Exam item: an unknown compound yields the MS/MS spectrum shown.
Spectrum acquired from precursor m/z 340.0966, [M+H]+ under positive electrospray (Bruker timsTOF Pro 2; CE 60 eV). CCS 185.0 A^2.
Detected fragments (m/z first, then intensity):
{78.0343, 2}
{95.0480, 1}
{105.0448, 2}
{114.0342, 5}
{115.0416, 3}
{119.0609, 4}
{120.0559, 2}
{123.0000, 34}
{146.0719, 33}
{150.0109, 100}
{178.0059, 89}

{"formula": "C17H14ClN5O", "name": "6-chloro-N-{2-[(3-cyanopyridin-2-yl)amino]ethyl}-1H-indole-3-carboxamide", "smiles": "N#Cc1cccnc1NCCNC(=O)c1c[nH]c2cc(Cl)ccc12"}
